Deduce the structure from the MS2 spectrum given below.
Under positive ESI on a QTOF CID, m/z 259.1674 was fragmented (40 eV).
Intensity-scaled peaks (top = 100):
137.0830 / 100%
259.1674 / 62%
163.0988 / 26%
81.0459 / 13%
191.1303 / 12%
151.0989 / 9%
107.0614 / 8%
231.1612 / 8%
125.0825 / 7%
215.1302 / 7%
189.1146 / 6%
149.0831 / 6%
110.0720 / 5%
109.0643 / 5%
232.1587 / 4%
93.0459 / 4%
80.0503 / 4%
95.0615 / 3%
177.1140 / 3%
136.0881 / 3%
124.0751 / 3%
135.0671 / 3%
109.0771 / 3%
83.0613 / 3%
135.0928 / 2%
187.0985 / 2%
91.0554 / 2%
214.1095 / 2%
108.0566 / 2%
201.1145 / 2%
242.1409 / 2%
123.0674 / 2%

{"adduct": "[M+H]+", "formula": "C13H18N6", "smiles": "CNc1cc(N2CCC(c3cn[nH]c3)CC2)ncn1", "name": "N-methyl-6-[4-(1H-pyrazol-4-yl)piperidin-1-yl]pyrimidin-4-amine"}
